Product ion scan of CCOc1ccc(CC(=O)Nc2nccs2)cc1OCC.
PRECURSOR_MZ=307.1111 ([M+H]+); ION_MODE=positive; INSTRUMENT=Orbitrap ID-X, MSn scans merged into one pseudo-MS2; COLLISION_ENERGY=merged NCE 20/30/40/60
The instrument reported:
101.0166 (100, C3H5N2S+), 58.9949 (35), 123.0439 (33), 307.1110 (27, C15H19N2O3S+), 179.1067 (13, C11H15O2+), 151.0753 (9, C9H11O2+), 57.9871 (5), 74.0057 (5), 51.0229 (5), 77.0384 (4, C6H5+), 59.9902 (3), 95.0490 (2)
